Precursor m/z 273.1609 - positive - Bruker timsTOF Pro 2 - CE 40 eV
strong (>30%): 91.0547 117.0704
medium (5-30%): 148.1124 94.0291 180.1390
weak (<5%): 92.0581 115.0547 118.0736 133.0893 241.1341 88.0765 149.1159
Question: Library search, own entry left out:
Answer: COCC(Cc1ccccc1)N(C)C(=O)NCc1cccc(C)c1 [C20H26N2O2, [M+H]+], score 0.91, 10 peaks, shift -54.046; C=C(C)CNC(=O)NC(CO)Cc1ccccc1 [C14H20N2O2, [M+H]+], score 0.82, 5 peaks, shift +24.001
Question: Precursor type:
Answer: [M+H]+
Question: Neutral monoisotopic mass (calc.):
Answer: 272.1525
Question: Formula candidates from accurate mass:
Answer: C14H25O3P (-1.9 ppm), C15H25ClO2 (-2.5 ppm), C16H20N2O2 (+4.2 ppm), C13H24ClF3 (+6.5 ppm), C11H20F4N2O (+9.0 ppm); 16 CHNOPSFCl formulas within 10 ppm
Question: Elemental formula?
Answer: C16H20N2O2
Question: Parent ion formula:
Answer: C16H21N2O2+
Question: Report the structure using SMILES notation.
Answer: COCC(Cc1ccccc1)N(C)C(=O)c1ccc[nH]1
